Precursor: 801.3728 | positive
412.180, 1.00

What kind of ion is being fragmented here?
[2M+Na]+
Identify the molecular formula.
C21H25F2N3O2
Instrument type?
Bruker timsTOF Pro 2
Energy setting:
40 eV
Collision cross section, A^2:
274.8
